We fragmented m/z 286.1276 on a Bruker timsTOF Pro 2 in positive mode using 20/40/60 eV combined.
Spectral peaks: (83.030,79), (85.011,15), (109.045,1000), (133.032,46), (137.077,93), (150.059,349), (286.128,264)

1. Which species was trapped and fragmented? [M+H]+
2. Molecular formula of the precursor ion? C14H21FNO2S+
3. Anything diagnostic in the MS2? 109.045 = fluorobenzyl
4. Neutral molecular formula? C14H20FNO2S
5. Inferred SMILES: C1CCC(CNC(C)Cc2ccccc2F)S1(=O)=O
6. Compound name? 2-({[1-(2-fluorophenyl)propan-2-yl]amino}methyl)-1lambda6-thiolane-1,1-dione
